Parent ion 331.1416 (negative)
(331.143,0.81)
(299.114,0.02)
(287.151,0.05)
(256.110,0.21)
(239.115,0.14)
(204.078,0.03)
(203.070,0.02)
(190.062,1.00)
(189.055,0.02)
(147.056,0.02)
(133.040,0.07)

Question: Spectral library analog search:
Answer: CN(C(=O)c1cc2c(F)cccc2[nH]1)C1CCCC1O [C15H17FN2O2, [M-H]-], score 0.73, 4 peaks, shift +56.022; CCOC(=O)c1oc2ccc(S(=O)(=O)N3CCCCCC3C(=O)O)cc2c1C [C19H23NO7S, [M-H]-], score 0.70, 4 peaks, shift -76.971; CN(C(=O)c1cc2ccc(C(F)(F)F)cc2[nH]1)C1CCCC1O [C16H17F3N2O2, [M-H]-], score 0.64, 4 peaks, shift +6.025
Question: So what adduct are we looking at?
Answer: [M-H]-
Question: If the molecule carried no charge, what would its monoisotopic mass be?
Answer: 332.1485
Question: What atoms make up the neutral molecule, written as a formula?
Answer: C16H20N4O4
Question: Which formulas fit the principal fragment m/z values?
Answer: 287.151 C15H19N4O2-; 256.110 C14H14N3O2-; 239.115 C10H15N4O3-; 190.062 C9H8N3O2-; 133.040 C7H5N2O-
Question: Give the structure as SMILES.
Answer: COC(=O)N1CCC(NCc2nc(-c3cccc(O)c3)no2)CC1
Question: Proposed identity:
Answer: methyl 4-({[3-(3-hydroxyphenyl)-1,2,4-oxadiazol-5-yl]methyl}amino)piperidine-1-carboxylate
Question: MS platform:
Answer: Bruker timsTOF Pro 2
Question: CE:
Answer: 20 eV
Question: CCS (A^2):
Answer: 193.1
